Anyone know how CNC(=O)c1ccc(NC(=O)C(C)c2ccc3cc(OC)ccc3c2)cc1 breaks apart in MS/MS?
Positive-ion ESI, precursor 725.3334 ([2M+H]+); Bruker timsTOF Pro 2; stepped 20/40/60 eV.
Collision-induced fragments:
363.1715 100
332.1297 9
185.0965 18
151.0872 3
120.0446 3
CCS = 263.0
